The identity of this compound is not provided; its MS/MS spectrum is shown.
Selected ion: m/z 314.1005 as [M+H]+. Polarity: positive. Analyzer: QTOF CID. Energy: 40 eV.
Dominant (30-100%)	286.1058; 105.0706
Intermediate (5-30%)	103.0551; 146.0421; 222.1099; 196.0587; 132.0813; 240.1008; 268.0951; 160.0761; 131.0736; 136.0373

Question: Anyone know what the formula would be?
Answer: C15H14F3NO3
Question: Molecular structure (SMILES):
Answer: O=C(C1Cc2ccccc21)N1CCC(C(=O)O)(C(F)(F)F)C1
